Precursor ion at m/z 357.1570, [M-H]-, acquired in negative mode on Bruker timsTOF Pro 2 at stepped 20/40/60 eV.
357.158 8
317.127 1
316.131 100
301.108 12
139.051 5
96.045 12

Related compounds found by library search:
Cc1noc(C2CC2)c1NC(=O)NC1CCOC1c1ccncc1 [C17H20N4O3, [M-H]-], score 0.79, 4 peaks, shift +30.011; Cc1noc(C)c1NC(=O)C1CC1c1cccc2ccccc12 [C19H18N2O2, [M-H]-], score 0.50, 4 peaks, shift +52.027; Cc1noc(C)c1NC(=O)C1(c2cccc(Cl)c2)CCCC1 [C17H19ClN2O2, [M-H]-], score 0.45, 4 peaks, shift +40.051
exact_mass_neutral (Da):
358.1641
Formula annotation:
C18H22N4O4
Which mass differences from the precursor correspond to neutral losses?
C2H3N (acetonitrile) to 316.131
Detected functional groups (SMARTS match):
methoxy, urea, pyridine
Known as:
rac-1-(5-cyclopropyl-3-methyl-1,2-oxazol-4-yl)-3-[(2R,3S)-2-(6-methoxypyridin-3-yl)oxolan-3-yl]urea
2D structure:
COc1ccc(C2OCCC2NC(=O)Nc2c(C)noc2C2CC2)cn1
